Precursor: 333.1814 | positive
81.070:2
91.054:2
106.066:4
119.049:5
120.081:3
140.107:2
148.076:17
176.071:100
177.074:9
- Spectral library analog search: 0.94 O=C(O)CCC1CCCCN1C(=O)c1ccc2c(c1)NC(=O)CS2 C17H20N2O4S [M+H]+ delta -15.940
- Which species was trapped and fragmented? [M+H]+
- What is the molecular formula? C18H24N2O4
- Peaks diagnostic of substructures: 91.054 = benzyl/tropylium
- Tentative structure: CC(NC(=O)CC1(O)CCCCC1)c1ccc2c(c1)NC(=O)CO2
- Which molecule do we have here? 2-(1-hydroxycyclohexyl)-N-[1-(3-oxo-3,4-dihydro-2H-1,4-benzoxazin-6-yl)ethyl]acetamide
- Instrument: Bruker timsTOF Pro 2
- CE: 40 eV
- Collision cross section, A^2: 186.2
